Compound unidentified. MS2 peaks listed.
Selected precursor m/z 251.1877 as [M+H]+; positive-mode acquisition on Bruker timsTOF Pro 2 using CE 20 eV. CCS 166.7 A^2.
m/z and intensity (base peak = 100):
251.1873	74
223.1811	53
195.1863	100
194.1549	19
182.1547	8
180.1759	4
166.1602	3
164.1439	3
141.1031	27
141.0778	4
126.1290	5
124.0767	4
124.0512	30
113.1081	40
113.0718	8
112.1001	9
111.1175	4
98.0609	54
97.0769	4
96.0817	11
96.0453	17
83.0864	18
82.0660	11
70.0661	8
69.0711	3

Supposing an [M+H]+ ion, M works out to 251.1877 - 1.0073 = 250.1804 Da.
Of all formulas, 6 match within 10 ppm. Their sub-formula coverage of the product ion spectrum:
C10H23FN4O2 -0.3 ppm, 24%
C11H27N2O2P -2.4 ppm, 24%
C13H22N4O +4.2 ppm, 100%
C10H26N4OS -9.2 ppm, 19%
C12H26O5 +9.6 ppm, 0%
The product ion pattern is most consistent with C13H22N4O (mass error +4.2 ppm, RDBE 5).
Explaining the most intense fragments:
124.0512 C5H6N3O+, loss of C8H17N
98.0609 C5H8NO+, loss of C8H15N3
96.0453 C5H6NO+, loss of C8H17N3
83.0864 C6H11+, loss of C7H12N4O
82.0660 C5H8N+, loss of C8H15N3O
The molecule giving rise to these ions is Cc1c(C(=O)NCCC2(C)CCCC2)nnn1C (C13H22N4O).
